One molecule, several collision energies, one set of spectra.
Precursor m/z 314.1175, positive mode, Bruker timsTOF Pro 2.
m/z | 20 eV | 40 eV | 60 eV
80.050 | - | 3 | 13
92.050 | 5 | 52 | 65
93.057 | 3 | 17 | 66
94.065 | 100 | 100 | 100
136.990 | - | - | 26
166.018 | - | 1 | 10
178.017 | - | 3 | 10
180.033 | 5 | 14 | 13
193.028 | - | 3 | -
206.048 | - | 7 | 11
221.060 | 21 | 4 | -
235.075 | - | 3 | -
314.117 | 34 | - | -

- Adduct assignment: [M+H]+
- Elemental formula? C16H16ClN5
- State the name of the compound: 5-chloro-6-{4-[(pyridin-3-yl)methyl]piperazin-1-yl}pyridine-3-carbonitrile
- SMILES: N#Cc1cnc(N2CCN(Cc3cccnc3)CC2)c(Cl)c1
